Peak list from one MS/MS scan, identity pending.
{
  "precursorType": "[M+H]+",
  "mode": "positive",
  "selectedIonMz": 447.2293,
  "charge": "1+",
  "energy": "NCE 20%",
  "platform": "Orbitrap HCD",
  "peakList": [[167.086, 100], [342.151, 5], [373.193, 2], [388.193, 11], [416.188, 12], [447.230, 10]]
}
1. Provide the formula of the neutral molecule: C27H30N2O4
2. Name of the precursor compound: Fumarate hydratase-IN-1
3. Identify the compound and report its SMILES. CCOC(=O)C12CCCC=C1N(Cc1ccc(-c3ccccc3)cc1)C(=O)C2CC(=O)NC
